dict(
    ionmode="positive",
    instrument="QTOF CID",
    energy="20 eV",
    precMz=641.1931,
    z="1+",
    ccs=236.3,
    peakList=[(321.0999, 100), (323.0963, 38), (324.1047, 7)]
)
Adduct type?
[2M+H]+
Proposed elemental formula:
C16H17ClN2O3
